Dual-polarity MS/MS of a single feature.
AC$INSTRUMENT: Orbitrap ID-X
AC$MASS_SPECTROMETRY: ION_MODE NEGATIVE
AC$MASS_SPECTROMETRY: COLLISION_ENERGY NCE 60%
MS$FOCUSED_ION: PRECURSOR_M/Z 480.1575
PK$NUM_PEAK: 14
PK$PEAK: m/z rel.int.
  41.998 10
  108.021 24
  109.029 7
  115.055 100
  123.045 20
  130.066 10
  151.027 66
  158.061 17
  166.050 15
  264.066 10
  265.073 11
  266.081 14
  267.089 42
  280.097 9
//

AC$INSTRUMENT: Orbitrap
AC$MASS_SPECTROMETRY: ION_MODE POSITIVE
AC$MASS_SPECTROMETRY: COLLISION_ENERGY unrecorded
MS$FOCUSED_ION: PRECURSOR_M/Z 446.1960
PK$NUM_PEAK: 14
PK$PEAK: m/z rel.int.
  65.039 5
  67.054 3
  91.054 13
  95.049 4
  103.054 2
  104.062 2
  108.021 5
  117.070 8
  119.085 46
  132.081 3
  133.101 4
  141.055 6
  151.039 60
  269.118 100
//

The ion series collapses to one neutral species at 445.1881 from 480.1575 as [M+Cl]-, 445.1887 from 446.1960 as [M+H]+.
1. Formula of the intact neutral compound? C27H27NO5
2. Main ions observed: from the [M+H]+ precursor, 269.118 C17H17O3+; 151.039 C8H7O3+; 119.085 C9H11+; 117.070 C9H9+; 91.054 C7H7+
3. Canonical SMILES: COc1ccc(C(=O)NC2(C(=O)O)Cc3ccccc3C2)cc1OCCc1cccc(C)c1
